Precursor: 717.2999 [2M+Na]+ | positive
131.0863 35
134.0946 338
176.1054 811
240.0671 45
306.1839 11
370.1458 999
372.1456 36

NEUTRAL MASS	347.1555
FORMULA	C19H25NO3S
FRAGMENTS	370.1458 C19H25NNaO3S+, 240.0671 C9H15NNaO3S+, 176.1054 C9H15NNaO+, 134.0946 C7H13NNa+, 131.0863 C10H11+
SMILES	C1CCc2ccccc2C1S(=O)(=O)CC(=O)NC(C1CC1)C1CC1
INSTRUMENT	Bruker timsTOF Pro 2
COLLISION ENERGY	stepped 20/40/60 eV
CCS	268.7
